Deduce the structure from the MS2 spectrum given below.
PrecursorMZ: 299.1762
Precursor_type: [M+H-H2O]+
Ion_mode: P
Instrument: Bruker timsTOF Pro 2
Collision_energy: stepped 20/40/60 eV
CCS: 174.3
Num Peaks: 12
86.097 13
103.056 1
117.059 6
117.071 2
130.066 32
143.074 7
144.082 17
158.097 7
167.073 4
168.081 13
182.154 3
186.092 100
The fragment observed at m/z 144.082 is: C10H10N+. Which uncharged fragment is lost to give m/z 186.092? C6H11NO. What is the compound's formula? C18H24N2O3. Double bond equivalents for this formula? 8. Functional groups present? amide; alcohol; benzene ring; piperidine. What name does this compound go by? 1-acetyl-N-[(2-hydroxy-2,3-dihydro-1H-inden-2-yl)methyl]piperidine-2-carboxamide. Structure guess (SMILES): CC(=O)N1CCCCC1C(=O)NCC1(O)Cc2ccccc2C1.
